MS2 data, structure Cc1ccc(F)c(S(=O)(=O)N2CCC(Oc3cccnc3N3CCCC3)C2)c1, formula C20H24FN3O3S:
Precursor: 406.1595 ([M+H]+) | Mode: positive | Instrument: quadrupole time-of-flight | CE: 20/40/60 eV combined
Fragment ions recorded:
MZ | 82.030 | 83.030 | 109.046 | 111.056 | 121.041 | 122.061 | 123.056 | 135.056 | 163.087 | 165.103 | 173.007 | 406.161
rel_int | 4 | 2 | 14 | 3 | 2 | 2 | 24 | 3 | 15 | 80 | 8 | 100
Collision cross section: 190.3
